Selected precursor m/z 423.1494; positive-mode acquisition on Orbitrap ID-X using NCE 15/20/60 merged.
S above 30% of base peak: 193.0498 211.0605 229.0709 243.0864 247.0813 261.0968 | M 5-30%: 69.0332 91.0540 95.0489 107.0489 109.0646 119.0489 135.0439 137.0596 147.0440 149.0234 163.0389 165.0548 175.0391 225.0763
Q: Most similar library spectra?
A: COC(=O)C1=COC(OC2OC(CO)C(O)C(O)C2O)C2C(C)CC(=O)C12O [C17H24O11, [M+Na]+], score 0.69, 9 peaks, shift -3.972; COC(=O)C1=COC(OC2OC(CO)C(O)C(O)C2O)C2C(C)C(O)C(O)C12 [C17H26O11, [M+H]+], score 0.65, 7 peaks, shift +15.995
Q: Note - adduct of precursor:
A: [M+H]+
Q: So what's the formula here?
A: C17H26O12
Q: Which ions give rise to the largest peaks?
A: 261.0968 C11H17O7+, 247.0813 C10H15O7+, 229.0709 C10H13O6+
Q: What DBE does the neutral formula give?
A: 5
Q: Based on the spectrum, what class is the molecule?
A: Prenol lipids / Terpene glycosides
Q: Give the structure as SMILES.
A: COC(=O)C1=COC(OC2OC(CO)C(O)C(O)C2O)C2C(CO)C(O)C(O)C12
Q: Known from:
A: Nyctanthes arbor-tristis, Morinda coreia
